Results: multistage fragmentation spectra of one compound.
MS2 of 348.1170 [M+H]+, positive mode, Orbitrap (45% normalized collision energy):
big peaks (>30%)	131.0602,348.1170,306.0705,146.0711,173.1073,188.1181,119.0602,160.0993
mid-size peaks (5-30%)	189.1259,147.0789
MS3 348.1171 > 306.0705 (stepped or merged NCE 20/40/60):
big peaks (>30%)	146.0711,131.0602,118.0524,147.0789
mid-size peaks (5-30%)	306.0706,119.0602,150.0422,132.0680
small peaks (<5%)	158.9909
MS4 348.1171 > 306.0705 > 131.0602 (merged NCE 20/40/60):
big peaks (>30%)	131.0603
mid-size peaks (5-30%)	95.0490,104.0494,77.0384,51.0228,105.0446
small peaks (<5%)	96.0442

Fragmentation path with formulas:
C17H19FN3O2S+ -(C3H6)-> C14H13FN3O2S+ -(C6H6FNO2S)-> C8H7N2+
From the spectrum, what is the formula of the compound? C17H18FN3O2S. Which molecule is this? 4-FLUORO-N-[(1-PROPYL-1H-1,3-BENZODIAZOL-5-YL)METHYL]BENZENE-1-SULFONAMIDE. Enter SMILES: CCCn1cnc2cc(CNS(=O)(=O)c3ccc(F)cc3)ccc21.
